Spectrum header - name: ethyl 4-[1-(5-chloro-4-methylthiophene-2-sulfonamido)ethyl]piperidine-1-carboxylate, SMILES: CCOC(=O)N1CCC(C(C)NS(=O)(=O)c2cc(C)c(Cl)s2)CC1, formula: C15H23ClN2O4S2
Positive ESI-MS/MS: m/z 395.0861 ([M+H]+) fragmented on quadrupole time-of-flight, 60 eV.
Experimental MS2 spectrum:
strong (>30%): 87.000 112.113 118.972 130.972 146.967 194.934
medium (5-30%): 84.081 93.071 95.086 96.082 110.097 158.967
weak (<5%): 82.065 83.086 91.054 156.102
